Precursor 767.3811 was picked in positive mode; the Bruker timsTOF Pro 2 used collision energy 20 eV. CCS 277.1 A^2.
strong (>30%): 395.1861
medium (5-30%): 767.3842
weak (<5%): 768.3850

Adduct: [2M+Na]+
Neutral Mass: 372.1962
Formula: C20H25FN4O2
